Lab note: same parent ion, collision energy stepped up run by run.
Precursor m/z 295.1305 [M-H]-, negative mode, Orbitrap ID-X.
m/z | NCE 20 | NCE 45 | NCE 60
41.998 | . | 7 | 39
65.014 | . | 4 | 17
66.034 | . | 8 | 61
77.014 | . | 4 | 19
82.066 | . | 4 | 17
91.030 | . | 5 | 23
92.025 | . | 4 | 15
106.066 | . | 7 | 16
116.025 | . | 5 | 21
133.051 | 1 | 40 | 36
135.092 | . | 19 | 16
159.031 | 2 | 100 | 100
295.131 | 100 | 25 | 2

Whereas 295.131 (C15H15N6O-) is the most intense fragment under gentle conditions, 159.031 (C7H3N4O-) prevails under harsh ones.
fragments	159.031 C7H3N4O-, 135.092 C8H11N2-, 133.051 C6H5N4-, 116.025 C6H2N3-, 106.066 C7H8N-, 92.025 C4H2N3-, 91.030 C5H3N2-, 77.014 C4HN2-
formula	C15H16N6O
smiles	Cn1nc2c(c1C(=O)Nc1ccc3ncnn3c1)CCCC2
